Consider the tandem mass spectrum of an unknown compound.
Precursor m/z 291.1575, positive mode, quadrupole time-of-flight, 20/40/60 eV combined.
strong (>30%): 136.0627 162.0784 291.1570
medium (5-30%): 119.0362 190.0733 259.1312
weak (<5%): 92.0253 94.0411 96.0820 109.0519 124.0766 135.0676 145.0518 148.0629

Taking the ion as [M+H]+, the neutral mass is 291.1575 - 1.0073 = 290.1502 Da.
Mass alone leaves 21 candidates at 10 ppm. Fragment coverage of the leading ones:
C10H19FN6O3 -0.1 ppm, 100%
C11H23N4O3P -1.9 ppm, 100%
C12H23ClN4O2 -2.5 ppm, 100%
C13H18N6O2 +3.8 ppm, 100%
C8H19ClN10 +6.7 ppm, 94%
Coverage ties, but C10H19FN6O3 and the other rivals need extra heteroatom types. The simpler C13H18N6O2 is right (+3.8 ppm; RDBE 8).
My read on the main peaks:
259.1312 C12H15N6O+, loss of methanol (CH4O)
190.0733 C8H8N5O+, loss of C5H11NO
162.0784 C7H8N5+, loss of C6H11NO2
148.0629 C6H6N5+, loss of C7H13NO2
145.0518 C7H5N4+, loss of C6H14N2O2
136.0627 C5H6N5+, loss of C8H13NO2; protonated adenine
119.0362 C5H3N4+, loss of C8H16N2O2
Fragmentation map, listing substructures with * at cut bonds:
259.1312 *CC1(NC(=O)C(C)n2cnc3c(N)ncnc32)CC1
190.0733 *C(=O)C(C)n1cnc2c(N)ncnc21
162.0784 *C(C)n1cnc2c(N)ncnc21
148.0629 *C(*)n1cnc2c(N)ncnc21
It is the C13H18N6O2 compound drawn as c12ncn(C(C)C(=O)NC3(COC)CC3)c1ncnc2N.
Positional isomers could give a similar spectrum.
